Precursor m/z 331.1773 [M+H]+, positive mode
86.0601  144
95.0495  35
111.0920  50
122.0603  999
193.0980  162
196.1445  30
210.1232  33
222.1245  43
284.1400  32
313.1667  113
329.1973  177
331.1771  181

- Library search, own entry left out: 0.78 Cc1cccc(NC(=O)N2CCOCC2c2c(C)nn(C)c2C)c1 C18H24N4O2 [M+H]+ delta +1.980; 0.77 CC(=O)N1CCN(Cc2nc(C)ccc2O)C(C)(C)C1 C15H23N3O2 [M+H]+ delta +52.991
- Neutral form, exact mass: 330.1692
- Formulas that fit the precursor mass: C17H22N4O3 (+2.5 ppm), C11H23N8O2P (+5.6 ppm), C15H21F3N4O (+9.9 ppm); 39 CHNOPSFCl formulas within 10 ppm
- Formula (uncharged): C17H22N4O3
- Structure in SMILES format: CC1Cc2c(nn(C)c2C(=O)NCc2ncoc2C2CC2)C(C)O1
- Which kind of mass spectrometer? Bruker timsTOF Pro 2
- Collision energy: 20 eV
- CCS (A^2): 185.5
